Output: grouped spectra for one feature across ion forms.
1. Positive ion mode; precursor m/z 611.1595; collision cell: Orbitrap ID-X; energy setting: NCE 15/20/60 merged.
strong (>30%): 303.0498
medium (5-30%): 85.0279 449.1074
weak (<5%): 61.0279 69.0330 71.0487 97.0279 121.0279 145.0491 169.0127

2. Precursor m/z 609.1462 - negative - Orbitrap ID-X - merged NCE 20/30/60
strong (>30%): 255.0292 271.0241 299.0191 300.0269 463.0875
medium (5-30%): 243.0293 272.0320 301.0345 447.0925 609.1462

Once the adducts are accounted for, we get 610.1522 from 611.1595 as [M+H]+; 610.1535 from 609.1462 as [M-H]-.
What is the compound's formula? C27H30O16. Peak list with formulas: from the [M-H]- precursor, 463.0875 C21H19O12-; 300.0269 C15H8O7-; 299.0191 C15H7O7-; 271.0241 C14H7O6-; 255.0292 C14H7O5-. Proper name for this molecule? Sinocrassoside C1. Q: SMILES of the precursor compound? CC1OC(Oc2cc(O)c3c(=O)c(OC4OC(CO)C(O)C(O)C4O)c(-c4ccc(O)cc4)oc3c2O)C(O)C(O)C1O.
